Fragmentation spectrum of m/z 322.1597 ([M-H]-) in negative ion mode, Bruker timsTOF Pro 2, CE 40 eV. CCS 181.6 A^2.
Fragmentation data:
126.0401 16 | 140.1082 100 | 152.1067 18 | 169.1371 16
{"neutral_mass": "323.1667", "formula": "C16H25N3O2S", "fragments": "169.1371 C9H17N2O-; 140.1082 C8H14NO-; 126.0401 C6H8NS-", "smiles": "C(NC(=O)NCCC(=O)NC1CCCCC1)c1ccc(C)s1"}
